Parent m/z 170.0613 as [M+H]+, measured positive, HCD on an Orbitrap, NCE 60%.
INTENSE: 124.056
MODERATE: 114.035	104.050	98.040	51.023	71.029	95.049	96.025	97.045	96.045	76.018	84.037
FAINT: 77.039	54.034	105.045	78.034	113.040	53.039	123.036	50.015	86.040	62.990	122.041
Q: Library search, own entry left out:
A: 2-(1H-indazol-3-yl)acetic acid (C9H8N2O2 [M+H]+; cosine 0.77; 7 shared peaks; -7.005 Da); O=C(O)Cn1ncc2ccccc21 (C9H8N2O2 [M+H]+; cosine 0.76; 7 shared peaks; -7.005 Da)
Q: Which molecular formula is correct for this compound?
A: C8H8FNO2
Q: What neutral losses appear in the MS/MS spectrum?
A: CH2O2 (formic acid (or H2O + CO)) to 124.056
Q: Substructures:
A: carboxylic acid; pyridine; aryl fluoride
Q: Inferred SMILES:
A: CC(C(=O)O)c1ncccc1F
